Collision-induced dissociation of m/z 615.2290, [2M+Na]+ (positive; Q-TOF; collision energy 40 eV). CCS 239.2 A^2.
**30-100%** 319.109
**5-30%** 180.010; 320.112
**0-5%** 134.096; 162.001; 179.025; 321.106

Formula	C14H20N2O3S
Rdbe	6
Smiles	CC1CCC(NC(=O)CCc2cscn2)(C(=O)O)CC1
